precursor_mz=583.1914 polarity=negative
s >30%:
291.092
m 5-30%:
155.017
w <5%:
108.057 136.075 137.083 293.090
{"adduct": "[2M-H]-", "neutral_mass": "292.0994", "formula": "C13H16N4O2S", "fragments": "291.092 C13H15N4O2S-; 155.017 C7H7O2S-; 108.057 C5H6N3-", "rdbe": "8", "smiles": "Cc1ccc(S(=O)(=O)N2CCC(c3nnc[nH]3)C2)cc1", "instrument": "Bruker timsTOF Pro 2", "collision_energy": "stepped 20/40/60 eV", "ccs": "220.6"}
